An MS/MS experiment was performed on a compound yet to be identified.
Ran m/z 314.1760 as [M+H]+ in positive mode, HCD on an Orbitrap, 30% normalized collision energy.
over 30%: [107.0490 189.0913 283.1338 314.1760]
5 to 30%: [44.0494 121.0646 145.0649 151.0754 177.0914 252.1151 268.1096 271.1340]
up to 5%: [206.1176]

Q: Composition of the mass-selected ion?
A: C19H24NO3+
Q: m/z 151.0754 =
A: C9H11O2+
Q: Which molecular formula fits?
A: C19H23NO3
Q: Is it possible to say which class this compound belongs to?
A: Organoheterocyclic compounds > Isoquinolines and derivatives > Benzylisoquinolines
Q: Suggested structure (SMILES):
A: COc1cc2c(cc1OC)C(Cc1ccc(O)cc1)N(C)CC2
Q: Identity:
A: Armepavine
